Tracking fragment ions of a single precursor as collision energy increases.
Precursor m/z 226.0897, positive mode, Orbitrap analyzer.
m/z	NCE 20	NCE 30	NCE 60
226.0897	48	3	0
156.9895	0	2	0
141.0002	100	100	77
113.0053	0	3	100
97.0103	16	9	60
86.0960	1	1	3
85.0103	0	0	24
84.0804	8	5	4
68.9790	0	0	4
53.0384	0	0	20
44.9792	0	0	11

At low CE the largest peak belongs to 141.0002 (C6H5O2S+); by high CE, 113.0053 (C5H5OS+) is largest.
Q: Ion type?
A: [M+H]+
Q: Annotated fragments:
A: 141.0002 C6H5O2S+; 113.0053 C5H5OS+; 97.0103 C5H5S+; 85.0103 C4H5S+; 53.0384 C4H5+
Q: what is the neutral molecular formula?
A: C11H15NO2S
Q: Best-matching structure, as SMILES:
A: O=C(O)c1ccc(CN2CCCCC2)s1
